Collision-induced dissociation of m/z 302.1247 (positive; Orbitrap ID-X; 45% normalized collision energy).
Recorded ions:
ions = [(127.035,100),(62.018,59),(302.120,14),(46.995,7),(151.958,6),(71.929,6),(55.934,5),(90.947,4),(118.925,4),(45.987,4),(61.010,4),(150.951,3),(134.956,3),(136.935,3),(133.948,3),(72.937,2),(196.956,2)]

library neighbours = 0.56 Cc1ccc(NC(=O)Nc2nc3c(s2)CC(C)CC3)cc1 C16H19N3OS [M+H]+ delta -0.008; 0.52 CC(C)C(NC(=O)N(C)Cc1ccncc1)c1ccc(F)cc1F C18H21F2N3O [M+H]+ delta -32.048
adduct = [M+H]+
candidate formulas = C14H15N5O3 (-0.2 ppm), C10H20FNO8 (+0.4 ppm), C9H16ClN9O (+2.6 ppm); 17 CHNOPSFCl formulas within 5 ppm
formula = C14H15N5O3
